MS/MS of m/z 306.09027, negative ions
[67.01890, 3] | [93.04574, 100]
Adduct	[M-H]-
Neutral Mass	307.0975
Formula	C16H18ClNO3
Precursor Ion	C16H17ClNO3-
Smiles	COC(CNC(=O)CCc1cccc(Cl)c1)c1ccco1
Instrument	Orbitrap ID-X
Collision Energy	NCE 60%
